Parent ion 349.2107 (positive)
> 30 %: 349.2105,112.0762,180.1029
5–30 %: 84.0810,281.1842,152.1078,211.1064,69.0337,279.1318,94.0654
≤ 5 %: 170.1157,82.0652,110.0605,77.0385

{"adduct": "[M+H]+", "neutral_mass": "348.2025", "candidate_formulas": "C12H25FN8O3 (+0.2 ppm), C20H29FN2S (-0.4 ppm), C17H27F3N2O2 (+2.8 ppm); 31 CHNOPSFCl formulas within 10 ppm", "formula": "C17H27F3N2O2", "fragments": "180.1029 C10H14NO2+, 112.0762 C6H10NO+, 84.0810 C5H10N+", "diagnostic_ions": "84.0810 = tetrahydropyridinium (piperidine type)", "groups": "amide; piperidine; trifluoromethyl", "name": "1-cyclopropanecarbonyl-N-(3-methylbutan-2-yl)-N-(2,2,2-trifluoroethyl)piperidine-4-carboxamide", "smiles": "CC(C)C(C)N(CC(F)(F)F)C(=O)C1CCN(C(=O)C2CC2)CC1", "instrument": "Bruker timsTOF Pro 2", "collision_energy": "stepped 20/40/60 eV", "ccs": "174.9"}
